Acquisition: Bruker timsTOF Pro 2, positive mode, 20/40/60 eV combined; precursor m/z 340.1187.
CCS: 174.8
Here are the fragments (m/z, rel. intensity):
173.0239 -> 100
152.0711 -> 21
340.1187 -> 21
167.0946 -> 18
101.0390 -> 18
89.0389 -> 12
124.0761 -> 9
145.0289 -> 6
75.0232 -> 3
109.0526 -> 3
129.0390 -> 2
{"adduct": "[M+H]+", "candidate_formulas": "C10H19F2N7S2 (+0.8 ppm), C19H17NO5 (+2.2 ppm), C8H21F3N5O2PS (+2.5 ppm), C13H18N5O4P (+5.3 ppm), C9H21N7O3S2 (-9.7 ppm); 68 CHNOPSFCl formulas within 10 ppm", "formula": "C19H17NO5", "fragments": "173.0239 C10H5O3+, 167.0946 C9H13NO2+, 152.0711 C8H10NO2+, 145.0289 C9H5O2+, 124.0761 C7H10NO+, 101.0390 C8H5+, 89.0389 C7H5+, 75.0232 C6H3+", "smiles": "COc1ccc(N(C)C(=O)c2cc3ccccc3oc2=O)cc1OC"}
